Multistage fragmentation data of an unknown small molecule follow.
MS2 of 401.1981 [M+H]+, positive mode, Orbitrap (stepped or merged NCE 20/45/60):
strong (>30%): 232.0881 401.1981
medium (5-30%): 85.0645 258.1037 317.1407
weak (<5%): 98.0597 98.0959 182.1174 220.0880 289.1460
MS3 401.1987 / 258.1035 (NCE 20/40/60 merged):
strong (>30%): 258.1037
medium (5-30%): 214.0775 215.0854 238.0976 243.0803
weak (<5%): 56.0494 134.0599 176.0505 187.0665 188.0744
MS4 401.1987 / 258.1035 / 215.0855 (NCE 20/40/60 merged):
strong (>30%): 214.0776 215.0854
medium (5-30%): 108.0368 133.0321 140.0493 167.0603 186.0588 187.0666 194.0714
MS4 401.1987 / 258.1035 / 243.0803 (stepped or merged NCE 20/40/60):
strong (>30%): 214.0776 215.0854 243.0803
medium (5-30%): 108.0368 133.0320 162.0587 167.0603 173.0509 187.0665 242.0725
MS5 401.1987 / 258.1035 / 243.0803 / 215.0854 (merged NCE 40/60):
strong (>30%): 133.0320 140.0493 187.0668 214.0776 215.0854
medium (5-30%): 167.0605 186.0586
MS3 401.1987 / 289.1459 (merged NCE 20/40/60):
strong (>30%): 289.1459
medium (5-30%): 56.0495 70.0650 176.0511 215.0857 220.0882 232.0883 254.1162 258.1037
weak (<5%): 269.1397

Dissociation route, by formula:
C21H26FN4O3+, minus C7H13NO2 gives C14H13FN3O+, minus C2H3O gives C12H10FN3+
C21H26FN4O3+, minus C7H13NO2 gives C14H13FN3O+, minus CH3 gives C13H10FN3O+, minus CO gives C12H10FN3+
C21H26FN4O3+, minus C6H8O2 gives C15H18FN4O+
State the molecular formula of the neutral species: C21H25FN4O3
Write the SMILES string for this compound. COc1ccc(-c2ncnc(N3CC(N(C)C(=O)C4CCCCO4)C3)c2F)cc1
